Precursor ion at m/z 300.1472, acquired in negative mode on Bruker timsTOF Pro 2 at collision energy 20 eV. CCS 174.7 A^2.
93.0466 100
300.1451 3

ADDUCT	[M-H]-
NEUTRAL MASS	301.1539
CANDIDATE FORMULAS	C9H25Cl2N7 (-1.2 ppm), C15H19N5O2 (+2.0 ppm), C10H19F4N5O (+6.3 ppm), C14H23NO6 (+6.4 ppm); 22 CHNOPSFCl formulas within 10 ppm
FORMULA	C15H19N5O2
FRAGMENTS	93.0466 C5H5N2-
SMILES	Cn1cc(C2OCCCC2NC(=O)Nc2cccnc2)cn1
